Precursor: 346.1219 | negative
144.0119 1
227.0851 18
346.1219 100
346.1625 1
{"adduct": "[M-H]-", "candidate_formulas": "C10H24ClFN5O3P (+0.7 ppm), C11H26ClN3O5S (+2.9 ppm), C17H21N3O3S (-3.4 ppm), C14H23Cl2N5O (+3.5 ppm); 35 CHNOPSFCl formulas within 5 ppm", "formula": "C17H21N3O3S", "fragments": "227.0851 C10H15N2O2S-", "groups": "amide; sulfonamide; benzene ring; piperidine", "smiles": "Cn1cc(S(=O)(=O)N2CCCCC2)cc1C(=O)Nc1ccccc1", "name": "1-METHYL-N-PHENYL-4-(PIPERIDINE-1-SULFONYL)-1H-PYRROLE-2-CARBOXAMIDE", "instrument": "Orbitrap ID-X", "collision_energy": "NCE 20%"}
